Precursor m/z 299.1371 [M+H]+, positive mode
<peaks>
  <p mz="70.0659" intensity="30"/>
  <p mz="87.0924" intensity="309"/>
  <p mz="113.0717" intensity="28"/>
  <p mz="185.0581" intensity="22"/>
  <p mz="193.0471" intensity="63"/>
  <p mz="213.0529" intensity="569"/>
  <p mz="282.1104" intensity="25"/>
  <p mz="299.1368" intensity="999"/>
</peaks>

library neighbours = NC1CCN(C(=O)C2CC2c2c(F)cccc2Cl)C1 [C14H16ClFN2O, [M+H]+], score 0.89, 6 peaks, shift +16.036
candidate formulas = C11H23ClN2O5 (+0.9 ppm), C15H17F3N2O (+1.8 ppm), C17H18N2O3 (-6.4 ppm), C8H14F4N8 (+6.9 ppm), C10H24ClN4O2P (-9.1 ppm); 33 CHNOPSFCl formulas within 10 ppm
formula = C15H17F3N2O
precursor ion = C15H18F3N2O+
fragments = 213.0529 C11H8F3O+, 193.0471 C11H7F2O+, 87.0924 C4H11N2+
smiles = NC1CCN(C(=O)C2CC2c2cccc(C(F)(F)F)c2)C1
name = 1-{2-[3-(trifluoromethyl)phenyl]cyclopropanecarbonyl}pyrrolidin-3-amine
instrument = Bruker timsTOF Pro 2
collision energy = 20 eV
ccs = 170.2
